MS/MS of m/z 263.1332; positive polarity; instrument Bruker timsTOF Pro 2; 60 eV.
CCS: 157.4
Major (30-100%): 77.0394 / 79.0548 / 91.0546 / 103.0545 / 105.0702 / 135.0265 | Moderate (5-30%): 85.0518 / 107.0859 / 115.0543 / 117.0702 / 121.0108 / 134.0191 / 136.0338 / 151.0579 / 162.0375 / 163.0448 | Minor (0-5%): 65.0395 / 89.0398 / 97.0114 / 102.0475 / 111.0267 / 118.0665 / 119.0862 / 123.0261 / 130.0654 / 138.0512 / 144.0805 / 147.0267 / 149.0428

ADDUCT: [M+H]+
FORMULA: C13H18N4S
SMILES: CCCn1nnnc1CSc1cc(C)ccc1C
NAME: 5-{[(2,5-dimethylphenyl)sulfanyl]methyl}-1-propyl-1H-1,2,3,4-tetrazole
